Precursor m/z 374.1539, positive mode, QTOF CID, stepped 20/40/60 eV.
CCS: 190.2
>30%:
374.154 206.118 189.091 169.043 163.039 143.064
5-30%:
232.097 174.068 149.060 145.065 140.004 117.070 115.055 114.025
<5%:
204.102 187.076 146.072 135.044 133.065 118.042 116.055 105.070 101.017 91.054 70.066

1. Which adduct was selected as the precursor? [M+H]+
2. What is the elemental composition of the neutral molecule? C19H23N3O3S
3. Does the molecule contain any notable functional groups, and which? urea; benzene ring; pyrrolidine; thiazole
4. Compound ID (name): 2-(2,3-dihydro-1,4-benzodioxin-6-yl)-N-(4-propyl-1,3-thiazol-2-yl)pyrrolidine-1-carboxamide
5. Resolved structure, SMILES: CCCc1csc(NC(=O)N2CCCC2c2ccc3c(c2)OCCO3)n1
